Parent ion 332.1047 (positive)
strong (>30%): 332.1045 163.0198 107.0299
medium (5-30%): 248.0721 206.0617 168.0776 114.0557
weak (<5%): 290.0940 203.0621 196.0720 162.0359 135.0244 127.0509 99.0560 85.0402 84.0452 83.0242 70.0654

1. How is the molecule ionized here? [M+H]+
2. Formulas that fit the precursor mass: C9H11F6N7 (-1.8 ppm), C16H14FN3O4 (+1.8 ppm), C13H27Cl2NS2 (+3.7 ppm), C16H17ClF3NO (+7.1 ppm), C14H13F4N3O2 (+9.2 ppm); 70 CHNOPSFCl formulas within 10 ppm
3. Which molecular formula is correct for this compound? C16H14FN3O4
4. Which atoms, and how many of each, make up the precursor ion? C16H15FN3O4+
5. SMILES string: Fc1ccc2oc(C(=O)N3CCOC(c4nnc(C)o4)C3)cc2c1
6. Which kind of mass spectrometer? Bruker timsTOF Pro 2
7. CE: stepped 20/40/60 eV
8. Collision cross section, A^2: 173.1
